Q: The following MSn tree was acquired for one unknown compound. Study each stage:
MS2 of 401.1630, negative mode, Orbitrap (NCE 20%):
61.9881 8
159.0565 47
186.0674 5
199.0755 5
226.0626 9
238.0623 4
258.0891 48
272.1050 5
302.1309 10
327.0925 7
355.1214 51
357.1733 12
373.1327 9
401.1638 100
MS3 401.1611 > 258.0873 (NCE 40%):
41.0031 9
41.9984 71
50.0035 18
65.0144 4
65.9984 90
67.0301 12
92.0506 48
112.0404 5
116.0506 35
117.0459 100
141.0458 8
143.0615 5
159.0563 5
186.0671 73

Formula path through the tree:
C23H21N4O3- -(C10H9N)-> C13H12N3O3-
1. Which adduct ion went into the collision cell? [M-H]-
2. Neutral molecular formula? C23H22N4O3
3. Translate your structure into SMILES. c1(C(=O)OCC)nn(-c2ccccc2)c(=O)cc1NCCc1c[nH]c2ccccc12
